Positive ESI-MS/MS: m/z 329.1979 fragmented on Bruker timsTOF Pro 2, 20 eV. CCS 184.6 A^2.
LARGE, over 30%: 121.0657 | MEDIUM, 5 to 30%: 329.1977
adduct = [M+H]+
formula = C18H24N4O2
fragments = 121.0657 C8H9O+
diagnostic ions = 121.0657 = methoxybenzyl
smiles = COc1ccc(Cn2ccc(NC(=O)N3CCCC3(C)C)n2)cc1
